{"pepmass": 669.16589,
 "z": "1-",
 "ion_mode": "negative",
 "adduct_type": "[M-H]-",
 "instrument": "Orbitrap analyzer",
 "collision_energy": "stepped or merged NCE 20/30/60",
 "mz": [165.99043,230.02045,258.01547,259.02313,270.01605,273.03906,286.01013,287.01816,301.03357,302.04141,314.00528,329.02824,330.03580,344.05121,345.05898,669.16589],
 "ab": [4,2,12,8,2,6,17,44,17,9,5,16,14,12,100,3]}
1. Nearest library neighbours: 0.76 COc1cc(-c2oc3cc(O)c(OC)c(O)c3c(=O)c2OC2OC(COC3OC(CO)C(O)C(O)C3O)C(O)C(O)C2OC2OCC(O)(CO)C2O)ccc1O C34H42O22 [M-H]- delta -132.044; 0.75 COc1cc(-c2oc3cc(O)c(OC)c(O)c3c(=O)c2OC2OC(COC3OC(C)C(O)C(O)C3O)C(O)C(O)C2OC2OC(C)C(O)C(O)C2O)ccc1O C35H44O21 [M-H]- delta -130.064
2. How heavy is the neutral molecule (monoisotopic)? 670.1745
3. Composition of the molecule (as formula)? C29H34O18
4. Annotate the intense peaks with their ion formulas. 345.05898 C17H13O8-, 329.02824 C16H9O8-, 301.03357 C15H9O7-, 287.01816 C14H7O7-, 286.01013 C14H6O7-
5. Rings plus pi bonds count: 13
6. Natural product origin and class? Shikimates and Phenylpropanoids; Flavonoids
7. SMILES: COc1cc(-c2oc3cc(O)c(OC)c(O)c3c(=O)c2OC2OC(COC3OC(CO)C(O)C(O)C3O)C(O)C(O)C2O)ccc1O
8. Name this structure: Spinacetin 3-gentiobioside
